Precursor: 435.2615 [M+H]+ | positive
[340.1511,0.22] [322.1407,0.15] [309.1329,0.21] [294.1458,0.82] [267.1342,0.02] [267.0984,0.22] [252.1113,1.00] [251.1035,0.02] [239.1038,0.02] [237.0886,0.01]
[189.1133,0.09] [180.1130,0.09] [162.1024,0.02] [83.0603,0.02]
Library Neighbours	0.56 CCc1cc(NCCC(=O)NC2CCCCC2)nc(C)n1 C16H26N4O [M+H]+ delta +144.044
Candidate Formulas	C23H30N8O (-0.1 ppm), C17H35ClF4N6 (-1.3 ppm), C28H32F2N2 (+2.0 ppm); 40 CHNOPSFCl formulas within 5 ppm
Formula	C23H30N8O
Class	Diazinanes / Piperazines
Smiles	CN(C)C(=O)c1cc2cnc(Nc3ccc(N4CCNCC4)cn3)nc2n1C1CCCC1
Name	Ribociclib
Instrument	Orbitrap ID-X
Collision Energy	60% (normalized)
